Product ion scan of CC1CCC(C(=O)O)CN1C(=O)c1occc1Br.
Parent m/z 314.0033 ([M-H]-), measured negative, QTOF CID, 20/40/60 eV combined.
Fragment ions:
{"peakList": [[78.9189, 48, "Br-"], [144.9286, 100, "C4H2BrO-"], [270.0132, 32, "C11H13BrNO2-"], [314.0036, 44, "C12H13BrNO4-"]]}
CCS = 167.1
